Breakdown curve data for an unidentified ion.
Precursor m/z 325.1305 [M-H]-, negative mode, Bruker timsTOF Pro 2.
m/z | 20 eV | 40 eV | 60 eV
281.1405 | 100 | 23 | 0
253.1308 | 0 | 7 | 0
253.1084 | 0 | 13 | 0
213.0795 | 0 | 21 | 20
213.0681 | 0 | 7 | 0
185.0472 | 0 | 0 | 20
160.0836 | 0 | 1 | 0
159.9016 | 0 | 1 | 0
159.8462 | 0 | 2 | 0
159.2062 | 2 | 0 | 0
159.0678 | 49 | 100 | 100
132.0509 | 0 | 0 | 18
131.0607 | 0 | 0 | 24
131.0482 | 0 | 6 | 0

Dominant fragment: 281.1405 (C16H17N4O-) at low energy, 159.0678 (C8H7N4-) at high energy.
1. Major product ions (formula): 281.1405 C16H17N4O-, 253.1084 C14H13N4O-, 213.0795 C11H9N4O-, 185.0472 C9H5N4O-, 159.0678 C8H7N4-
2. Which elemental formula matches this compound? C17H18N4O3
3. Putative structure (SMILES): O=C(Nc1cccc(-c2nnc[nH]2)c1)C1(C(=O)O)CC2(CCC2)C1
4. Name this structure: 2-{[3-(4H-1,2,4-triazol-3-yl)phenyl]carbamoyl}spiro[3.3]heptane-2-carboxylic acid
